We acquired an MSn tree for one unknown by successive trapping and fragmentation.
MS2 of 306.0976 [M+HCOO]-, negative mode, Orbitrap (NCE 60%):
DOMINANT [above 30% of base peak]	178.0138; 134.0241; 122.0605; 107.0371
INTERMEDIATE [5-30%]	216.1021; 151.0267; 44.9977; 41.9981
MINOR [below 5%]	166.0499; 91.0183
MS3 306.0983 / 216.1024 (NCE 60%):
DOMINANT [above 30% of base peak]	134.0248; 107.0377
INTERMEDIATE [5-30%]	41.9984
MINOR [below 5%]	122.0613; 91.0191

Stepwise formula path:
C15H16NO6-, minus C2H2O4 gives C13H14NO2-
Question: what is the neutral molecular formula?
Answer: C14H15NO4
Question: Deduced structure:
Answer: COc1cc(NC(=O)C2CC=CC2)ccc1C(=O)O
Question: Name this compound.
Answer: 4-(cyclopent-3-ene-1-amido)-2-methoxybenzoic acid
